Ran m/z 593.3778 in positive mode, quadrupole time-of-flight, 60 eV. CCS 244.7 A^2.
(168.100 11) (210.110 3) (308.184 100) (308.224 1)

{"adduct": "[2M+Na]+", "formula": "C15H27NO4", "precursor_ion": "C30H54N2NaO8+", "rdbe": "3", "name": "2-(1-hydroxycyclohexyl)-1-[(2S,4R)-4-methoxy-2-(methoxymethyl)pyrrolidin-1-yl]ethan-1-one", "smiles": "C1CCCC(O)(CC(=O)N2CC(OC)CC2COC)C1"}
